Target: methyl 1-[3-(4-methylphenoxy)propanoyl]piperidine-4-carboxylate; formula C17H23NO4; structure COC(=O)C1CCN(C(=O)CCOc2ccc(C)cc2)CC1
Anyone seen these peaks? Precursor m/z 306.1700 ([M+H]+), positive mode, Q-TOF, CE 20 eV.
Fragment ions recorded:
112.0763:0.06 = C6H10NO+;121.0656:0.04 = C8H9O+;142.0872:0.06 = C7H12NO2+;144.1028:0.68 = C7H14NO2+;163.0763:0.13 = C10H11O2+;170.0817:0.02 = C8H12NO3+;198.1134:0.96 = C10H16NO3+;306.1705:1.00 = C17H24NO4+
